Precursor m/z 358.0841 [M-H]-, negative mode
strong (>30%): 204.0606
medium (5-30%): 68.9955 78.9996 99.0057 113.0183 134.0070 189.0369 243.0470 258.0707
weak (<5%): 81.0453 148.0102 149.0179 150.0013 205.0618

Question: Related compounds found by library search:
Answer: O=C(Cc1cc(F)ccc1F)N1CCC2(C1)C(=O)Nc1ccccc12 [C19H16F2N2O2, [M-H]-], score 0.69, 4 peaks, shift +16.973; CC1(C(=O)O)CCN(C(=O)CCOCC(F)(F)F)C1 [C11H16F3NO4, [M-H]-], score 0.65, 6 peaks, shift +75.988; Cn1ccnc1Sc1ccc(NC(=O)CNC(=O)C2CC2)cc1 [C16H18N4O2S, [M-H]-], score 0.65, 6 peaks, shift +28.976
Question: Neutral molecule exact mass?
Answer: 359.0915
Question: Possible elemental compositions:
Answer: C15H16F3N3O2S (-0.4 ppm), C14H27Cl2NOS2 (+0.7 ppm), C21H9N7 (-1.6 ppm), C10H19F5NO5P (-2.0 ppm); 106 CHNOPSFCl formulas within 10 ppm
Question: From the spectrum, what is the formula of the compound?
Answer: C15H16F3N3O2S
Question: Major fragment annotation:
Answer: 258.0707 C13H12N3OS-; 204.0606 C10H10N3S-; 134.0070 C7H4NS-; 113.0183 C4H5N2S-; 78.9996 C2HF2O-; 68.9955 CF3-
Question: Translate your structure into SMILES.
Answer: CC(OCC(F)(F)F)C(=O)Nc1ccccc1Sc1nccn1C
Question: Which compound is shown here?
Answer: N-{2-[(1-methyl-1H-imidazol-2-yl)sulfanyl]phenyl}-2-(2,2,2-trifluoroethoxy)propanamide
Question: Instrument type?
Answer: Bruker timsTOF Pro 2
Question: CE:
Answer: 40 eV
Question: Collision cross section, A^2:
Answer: 177.3
